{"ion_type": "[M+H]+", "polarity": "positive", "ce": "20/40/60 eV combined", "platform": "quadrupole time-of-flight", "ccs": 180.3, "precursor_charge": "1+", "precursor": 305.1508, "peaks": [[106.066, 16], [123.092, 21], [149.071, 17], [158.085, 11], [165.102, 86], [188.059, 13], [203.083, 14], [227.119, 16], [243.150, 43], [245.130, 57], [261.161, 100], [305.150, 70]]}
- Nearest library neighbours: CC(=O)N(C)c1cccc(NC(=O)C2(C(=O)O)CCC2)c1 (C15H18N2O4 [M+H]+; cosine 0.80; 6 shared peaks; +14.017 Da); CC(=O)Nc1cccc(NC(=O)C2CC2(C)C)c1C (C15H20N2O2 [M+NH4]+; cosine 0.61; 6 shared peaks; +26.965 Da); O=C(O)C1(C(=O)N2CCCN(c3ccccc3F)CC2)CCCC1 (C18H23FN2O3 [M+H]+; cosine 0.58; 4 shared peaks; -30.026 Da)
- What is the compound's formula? C16H20N2O4
- Neutral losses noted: CO2 (carbon dioxide) to 261.161
- 2D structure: CC(=O)N(C)c1cccc(NC(=O)C2(C(=O)O)CCCC2)c1
